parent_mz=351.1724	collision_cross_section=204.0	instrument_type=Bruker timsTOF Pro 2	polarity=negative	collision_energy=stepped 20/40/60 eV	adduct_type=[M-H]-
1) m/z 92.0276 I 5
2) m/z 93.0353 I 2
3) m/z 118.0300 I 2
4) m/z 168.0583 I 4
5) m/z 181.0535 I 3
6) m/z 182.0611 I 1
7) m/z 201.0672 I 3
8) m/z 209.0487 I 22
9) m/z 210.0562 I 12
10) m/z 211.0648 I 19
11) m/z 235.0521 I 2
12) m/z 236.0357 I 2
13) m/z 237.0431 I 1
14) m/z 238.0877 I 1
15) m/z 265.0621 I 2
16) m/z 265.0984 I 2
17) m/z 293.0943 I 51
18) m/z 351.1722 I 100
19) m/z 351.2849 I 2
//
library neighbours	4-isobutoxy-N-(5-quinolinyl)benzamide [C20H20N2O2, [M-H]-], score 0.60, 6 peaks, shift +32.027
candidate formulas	C21H24N2O3 (+2.8 ppm), C19H26F2N2S (+3.4 ppm), C13H28N4O5S (+4.6 ppm), C15H25N6O2P (+5.7 ppm), C8H24ClF3N10 (-8.3 ppm); 47 CHNOPSFCl formulas within 10 ppm
formula	C21H24N2O3
groups	amide, benzene ring
smiles	c1c(NC(=O)c2ccc(OCC(C)C)cc2)cccc1C(=O)NC1CC1
